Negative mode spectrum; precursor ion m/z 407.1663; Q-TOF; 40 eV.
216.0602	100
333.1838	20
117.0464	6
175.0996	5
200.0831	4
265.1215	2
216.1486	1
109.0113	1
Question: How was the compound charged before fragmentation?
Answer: [M-H]-
Question: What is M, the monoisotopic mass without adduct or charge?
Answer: 408.1732
Question: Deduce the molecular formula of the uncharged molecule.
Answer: C21H24N6OS
Question: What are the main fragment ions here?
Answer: 216.0602 C11H10N3S-, 117.0464 C7H5N2-
Question: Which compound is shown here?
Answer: N-(1-cyclopentyl-1H-pyrazol-5-yl)-2-[(5-cyclopropyl-1-phenyl-1H-1,2,4-triazol-3-yl)sulfanyl]acetamide
Question: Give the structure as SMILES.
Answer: O=C(CSc1nc(C2CC2)n(-c2ccccc2)n1)Nc1ccnn1C1CCCC1
